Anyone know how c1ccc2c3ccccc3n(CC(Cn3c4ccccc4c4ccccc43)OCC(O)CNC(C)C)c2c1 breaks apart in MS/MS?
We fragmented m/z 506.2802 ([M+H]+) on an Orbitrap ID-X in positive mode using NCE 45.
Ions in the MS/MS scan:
(56.0496,27)
(72.0808,52)
(74.0601,6)
(98.0965,54)
(116.1071,29)
(180.0811,100)
(194.0968,6)
(206.0968,62)
